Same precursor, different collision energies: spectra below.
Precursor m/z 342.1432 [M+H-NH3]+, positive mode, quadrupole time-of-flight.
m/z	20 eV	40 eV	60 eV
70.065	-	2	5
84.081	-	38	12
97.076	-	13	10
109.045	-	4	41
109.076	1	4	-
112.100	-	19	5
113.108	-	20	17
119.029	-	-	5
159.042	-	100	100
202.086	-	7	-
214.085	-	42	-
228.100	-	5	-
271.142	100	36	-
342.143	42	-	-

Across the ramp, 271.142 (C14H18F3N2+) is the base peak at the low end and 159.042 (C8H6F3+) at the high end.
1. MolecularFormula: C16H21F3N4O2
2. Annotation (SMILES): CC(C(=O)NC(N)=O)N1CCN(Cc2ccc(C(F)(F)F)cc2)CC1
